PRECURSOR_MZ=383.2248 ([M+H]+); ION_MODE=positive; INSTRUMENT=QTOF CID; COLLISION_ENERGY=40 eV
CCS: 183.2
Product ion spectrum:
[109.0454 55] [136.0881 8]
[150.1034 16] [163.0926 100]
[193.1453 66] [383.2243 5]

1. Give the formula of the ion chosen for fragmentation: C22H28FN4O+
2. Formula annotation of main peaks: 193.1453 C10H17N4+; 163.0926 C11H12F+; 109.0454 C7H6F+
3. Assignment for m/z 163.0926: C11H12F+
4. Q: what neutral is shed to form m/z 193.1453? C12H11FO
5. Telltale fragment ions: 109.0454 = fluorobenzyl
6. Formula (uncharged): C22H27FN4O
7. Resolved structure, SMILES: Cc1ccc(N2CCCN(C(=O)C3(c4ccc(F)cc4)CCCC3)CC2)nn1
